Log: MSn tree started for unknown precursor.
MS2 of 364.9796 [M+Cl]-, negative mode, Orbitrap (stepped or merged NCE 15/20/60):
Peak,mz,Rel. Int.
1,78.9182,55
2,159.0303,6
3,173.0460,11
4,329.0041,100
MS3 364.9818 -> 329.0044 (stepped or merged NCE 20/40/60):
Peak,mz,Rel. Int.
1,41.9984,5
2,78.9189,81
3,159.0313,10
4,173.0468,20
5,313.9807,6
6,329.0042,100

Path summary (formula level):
C14H11BrClN4O- -(ClH)-> C14H10BrN4O-
Question: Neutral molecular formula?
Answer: C14H11BrN4O
Question: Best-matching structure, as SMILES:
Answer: Cc1cc2ncc(NC(=O)c3cccc(Br)c3)cn2n1
